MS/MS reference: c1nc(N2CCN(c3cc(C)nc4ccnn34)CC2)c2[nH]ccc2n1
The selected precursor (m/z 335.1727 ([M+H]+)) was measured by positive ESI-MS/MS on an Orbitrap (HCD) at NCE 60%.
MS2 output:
44.050	88	C2H6N+
70.065	79	C4H8N+
92.050	28
93.045	97
107.060	29
108.056	45
117.045	22	C7H5N2+
118.040	89	C6H4N3+
119.060	26
120.056	62	C6H6N3+
134.071	316	C7H8N3+
144.056	74	C8H6N3+
146.071	23	C8H8N3+
148.087	57
149.082	48	C7H9N4+
159.067	27	C8H7N4+
161.082	999	C8H9N4+
175.098	367	C9H11N4+
187.098	964	C10H11N4+
201.114	195	C11H13N4+
